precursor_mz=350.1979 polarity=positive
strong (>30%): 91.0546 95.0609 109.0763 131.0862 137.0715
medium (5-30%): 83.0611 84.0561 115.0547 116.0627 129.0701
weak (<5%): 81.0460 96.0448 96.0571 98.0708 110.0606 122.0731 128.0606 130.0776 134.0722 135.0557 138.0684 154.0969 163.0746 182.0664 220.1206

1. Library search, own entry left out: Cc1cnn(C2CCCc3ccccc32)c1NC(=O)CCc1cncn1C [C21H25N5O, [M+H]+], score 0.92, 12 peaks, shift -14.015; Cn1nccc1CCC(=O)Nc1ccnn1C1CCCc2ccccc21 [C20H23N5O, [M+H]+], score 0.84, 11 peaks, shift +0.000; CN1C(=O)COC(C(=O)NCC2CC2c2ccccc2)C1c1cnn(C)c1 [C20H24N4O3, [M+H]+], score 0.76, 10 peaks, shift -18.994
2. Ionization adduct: [M+H]+
3. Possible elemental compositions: C14H28ClF4N3 (-0.5 ppm), C20H23N5O (+1.0 ppm), C17H27N5OS (-8.6 ppm), C12H24FN7O4 (+9.3 ppm); 31 CHNOPSFCl formulas within 10 ppm
4. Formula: C20H23N5O
5. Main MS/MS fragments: 137.0715 C7H9N2O+, 131.0862 C10H11+, 109.0763 C6H9N2+, 95.0609 C5H7N2+, 91.0546 C7H7+
6. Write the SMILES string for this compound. Cn1cncc1CCC(=O)Nc1ccnn1C1CCCc2ccccc21
7. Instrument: Bruker timsTOF Pro 2
8. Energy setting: 60 eV
9. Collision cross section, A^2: 181.7
